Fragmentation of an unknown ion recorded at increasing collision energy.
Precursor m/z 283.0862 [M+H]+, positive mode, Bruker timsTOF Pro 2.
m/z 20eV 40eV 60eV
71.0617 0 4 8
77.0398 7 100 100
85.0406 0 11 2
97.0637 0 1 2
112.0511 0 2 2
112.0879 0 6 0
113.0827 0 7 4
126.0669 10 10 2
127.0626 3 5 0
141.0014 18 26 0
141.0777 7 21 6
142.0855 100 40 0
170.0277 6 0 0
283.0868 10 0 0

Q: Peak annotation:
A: 141.0777 C5H9N4O+, 141.0014 C6H5O2S+, 126.0669 C5H8N3O+, 85.0406 C3H5N2O+, 77.0398 C6H5+
Q: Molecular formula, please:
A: C11H14N4O3S
Q: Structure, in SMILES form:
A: n1c(N(C)C)noc1CNS(=O)(=O)c1ccccc1
